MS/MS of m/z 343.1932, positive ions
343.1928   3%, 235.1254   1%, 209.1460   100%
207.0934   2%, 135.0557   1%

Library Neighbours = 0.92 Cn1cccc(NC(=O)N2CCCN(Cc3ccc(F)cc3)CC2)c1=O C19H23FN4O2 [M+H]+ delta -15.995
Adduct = [M+H]+
Candidate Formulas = C11H25ClF2N8 (+0.1 ppm), C19H23FN4O (+1.0 ppm), C14H26N6O2S (+6.2 ppm), C15H29ClF2N2O2 (-7.7 ppm); 42 CHNOPSFCl formulas within 10 ppm
Formula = C19H23FN4O
Fragments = 209.1460 C12H18FN2+
Smiles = C(NC(=O)N1CCCN(Cc2ccccc2F)CC1)c1cccnc1
Instrument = Bruker timsTOF Pro 2
Collision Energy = 20 eV
Ccs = 175.4
